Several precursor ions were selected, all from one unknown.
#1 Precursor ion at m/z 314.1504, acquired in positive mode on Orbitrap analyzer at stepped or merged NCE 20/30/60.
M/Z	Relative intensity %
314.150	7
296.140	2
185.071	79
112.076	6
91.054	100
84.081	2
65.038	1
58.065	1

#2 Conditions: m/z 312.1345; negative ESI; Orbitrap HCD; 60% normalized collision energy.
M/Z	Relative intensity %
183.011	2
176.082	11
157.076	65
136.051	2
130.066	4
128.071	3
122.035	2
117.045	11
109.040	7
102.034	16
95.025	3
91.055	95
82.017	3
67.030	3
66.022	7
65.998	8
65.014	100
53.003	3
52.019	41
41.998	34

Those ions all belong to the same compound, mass 313.1431 from 314.1504 as [M+H]+; 313.1418 from 312.1345 as [M-H]-.
What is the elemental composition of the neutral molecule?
C17H19N3O3
Exercise: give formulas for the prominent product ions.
from the [M-H]- precursor, 157.076 C10H9N2-; 91.055 C7H7-; 65.014 C3HN2-; 52.019 C3H2N-; 41.998 CNO-
Structure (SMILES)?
O=C(O)C1CCCN(C(=O)c2cnn(Cc3ccccc3)c2)C1
